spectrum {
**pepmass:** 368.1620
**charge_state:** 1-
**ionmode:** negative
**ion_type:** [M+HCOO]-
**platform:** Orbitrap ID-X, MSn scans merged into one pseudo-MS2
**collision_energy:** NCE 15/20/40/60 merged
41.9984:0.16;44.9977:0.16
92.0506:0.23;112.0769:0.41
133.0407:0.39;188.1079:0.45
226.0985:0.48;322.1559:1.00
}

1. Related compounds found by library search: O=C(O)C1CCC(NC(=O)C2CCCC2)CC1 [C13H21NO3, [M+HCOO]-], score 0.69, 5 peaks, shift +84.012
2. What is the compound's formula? C19H21N3O2
3. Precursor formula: C20H22N3O4-
4. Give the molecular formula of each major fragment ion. 322.1559 C19H20N3O2-, 226.0985 C13H12N3O-, 188.1079 C12H14NO-, 133.0407 C7H5N2O-, 112.0769 C6H10NO-
5. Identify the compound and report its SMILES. Cc1ccnc(NC(=O)c2cccc(NC(=O)C3CCCC3)c2)c1
